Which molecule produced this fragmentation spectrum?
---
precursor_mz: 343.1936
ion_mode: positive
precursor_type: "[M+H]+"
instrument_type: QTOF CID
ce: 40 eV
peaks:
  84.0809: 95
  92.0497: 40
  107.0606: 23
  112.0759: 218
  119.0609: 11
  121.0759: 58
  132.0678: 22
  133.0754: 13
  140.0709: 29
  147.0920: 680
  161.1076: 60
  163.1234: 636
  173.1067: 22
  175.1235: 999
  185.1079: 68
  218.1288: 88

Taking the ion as [M+H]+, the neutral mass is 343.1936 - 1.0073 = 342.1863 Da.
Taking C19H23FN4O from the 42 candidates at 10 ppm (+2.1 ppm error, RDBE 10).
Product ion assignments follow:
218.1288 C12H16N3O+, loss of C7H8FN
163.1234 C10H15N2+, loss of C9H9FN2O
161.1076 C10H13N2+, loss of C9H11FN2O
147.0920 C9H11N2+, loss of C10H13FN2O
121.0759 C7H9N2+, loss of C12H15FN2O
92.0497 C6H6N+, loss of C13H18FN3O
84.0809 C5H10N+, loss of C14H14FN3O; tetrahydropyridinium (piperidine type)
Structure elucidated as O=C(NCc1ccccc1F)NCc1cccnc1N1CCCCC1; its formula is C19H23FN4O.
